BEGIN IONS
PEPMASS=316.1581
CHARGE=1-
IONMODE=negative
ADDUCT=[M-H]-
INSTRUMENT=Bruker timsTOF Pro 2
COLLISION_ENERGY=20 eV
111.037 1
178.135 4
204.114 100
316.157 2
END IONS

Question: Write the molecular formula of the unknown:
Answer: C16H20FN5O
Question: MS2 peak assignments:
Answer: 204.114 C11H14N3O-; 178.135 C10H16N3-
Question: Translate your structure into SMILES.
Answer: O=C(Nc1cncc(F)c1)Nc1cc(CC2CCCCC2)n[nH]1
